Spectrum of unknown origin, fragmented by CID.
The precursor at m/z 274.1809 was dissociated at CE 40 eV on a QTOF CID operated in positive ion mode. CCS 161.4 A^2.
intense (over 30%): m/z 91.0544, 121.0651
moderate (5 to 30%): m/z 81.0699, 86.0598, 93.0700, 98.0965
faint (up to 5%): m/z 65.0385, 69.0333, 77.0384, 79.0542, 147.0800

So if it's [M+H]+, the molecule itself is 274.1809 - 1.0073 = 273.1736 Da.
formula_candidates=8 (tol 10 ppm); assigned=C17H23NO2; error=+2.7 ppm; rdbe=7
Assigned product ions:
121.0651 C8H9O+, loss of C9H15NO
98.0965 C6H12N+, loss of C11H12O2
93.0700 C7H9+, loss of C10H15NO2
91.0544 C7H7+, loss of C10H17NO2
86.0598 C4H8NO+, loss of C13H16O
81.0699 C6H9+, loss of C11H15NO2
69.0333 C4H5O+, loss of C13H19NO
Give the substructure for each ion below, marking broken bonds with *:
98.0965 *NCC1(*)CCCC1
86.0598 *NC(=O)C1CC1
81.0699 *CC1(*)CCCC1
69.0333 *C(=O)C1CC1
These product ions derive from c1(OC)ccccc1C1(CNC(=O)C2CC2)CCCC1, molecular formula C17H23NO2.
